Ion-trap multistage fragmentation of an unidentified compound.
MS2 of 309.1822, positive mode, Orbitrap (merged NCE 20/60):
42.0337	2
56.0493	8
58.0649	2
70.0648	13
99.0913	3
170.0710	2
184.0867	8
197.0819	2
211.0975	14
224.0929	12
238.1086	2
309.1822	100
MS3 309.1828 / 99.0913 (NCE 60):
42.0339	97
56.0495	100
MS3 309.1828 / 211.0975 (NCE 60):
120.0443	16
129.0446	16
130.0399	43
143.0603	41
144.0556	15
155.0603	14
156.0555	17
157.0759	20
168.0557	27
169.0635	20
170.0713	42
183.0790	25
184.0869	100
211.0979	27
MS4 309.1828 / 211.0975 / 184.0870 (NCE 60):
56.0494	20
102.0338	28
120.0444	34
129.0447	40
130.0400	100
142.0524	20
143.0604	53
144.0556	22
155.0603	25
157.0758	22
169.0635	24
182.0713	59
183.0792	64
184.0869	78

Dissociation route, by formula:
C17H21N6+, minus C12H10N4 gives C5H11N2+
C17H21N6+, minus C5H10N2 gives C12H11N4+, minus CHN gives C11H10N3+
Adduct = [M+H]+
Formula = C17H20N6
Name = 3-(4-methyl-1-piperazinyl)-5,10-dihydro-5,10-ethanopyridazino[3,4-b]quinoxaline
Smiles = CN1CCN(c2cc3c(nn2)N2CCN3c3ccccc32)CC1
